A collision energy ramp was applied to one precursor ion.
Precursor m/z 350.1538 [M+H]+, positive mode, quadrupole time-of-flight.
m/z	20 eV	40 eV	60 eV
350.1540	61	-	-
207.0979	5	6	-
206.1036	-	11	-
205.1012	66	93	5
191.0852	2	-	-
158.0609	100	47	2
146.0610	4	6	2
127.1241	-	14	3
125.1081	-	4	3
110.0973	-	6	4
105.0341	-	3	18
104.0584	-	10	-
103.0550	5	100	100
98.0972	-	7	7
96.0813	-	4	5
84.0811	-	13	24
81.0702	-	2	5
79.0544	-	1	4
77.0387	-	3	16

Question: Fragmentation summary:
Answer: 158.0609 C10H8NO+, 127.1241 C7H15N2+, 84.0811 C5H10N+, 77.0387 C6H5+
Question: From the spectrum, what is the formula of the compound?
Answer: C17H23N3O3S
Question: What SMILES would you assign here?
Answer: CS(=O)(=O)NCC1CCCCN1Cc1ncc(-c2ccccc2)o1
